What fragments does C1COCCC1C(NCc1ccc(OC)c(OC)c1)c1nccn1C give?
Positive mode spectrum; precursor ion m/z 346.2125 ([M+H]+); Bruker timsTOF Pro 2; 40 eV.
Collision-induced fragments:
{83.0611; 7 (C4H7N2+) / 95.0609; 3 (C5H7N2+) / 96.0685; 3 (C5H8N2+) / 107.0502; 5 (C7H7O+) / 147.0929; 3 (C9H11N2+) / 149.1083; 35 (C9H13N2+) / 151.0764; 100 (C9H11O2+) / 161.1083; 10 (C10H13N2+) / 179.1189; 17 (C10H15N2O+)}
Collision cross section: 181.0
